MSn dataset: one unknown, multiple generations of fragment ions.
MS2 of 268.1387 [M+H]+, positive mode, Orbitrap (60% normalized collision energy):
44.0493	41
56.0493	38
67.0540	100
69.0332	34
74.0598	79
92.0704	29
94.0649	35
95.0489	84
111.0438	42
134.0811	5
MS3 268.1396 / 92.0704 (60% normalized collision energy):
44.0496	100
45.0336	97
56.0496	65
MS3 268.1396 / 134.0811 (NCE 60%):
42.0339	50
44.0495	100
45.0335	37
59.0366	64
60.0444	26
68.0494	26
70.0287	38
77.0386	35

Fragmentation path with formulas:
C10H22NO7+, minus C7H12O5 gives C3H10NO2+
C10H22NO7+, minus C5H10O4 gives C5H12NO3+
Q: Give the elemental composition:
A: C10H21NO7
Q: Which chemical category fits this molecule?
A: Organic oxygen compounds > Organooxygen compounds > Alcohols and polyols
Q: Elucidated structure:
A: OCC(CO)NC1CC(O)(CO)C(O)C(O)C1O
Q: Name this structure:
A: voglibose
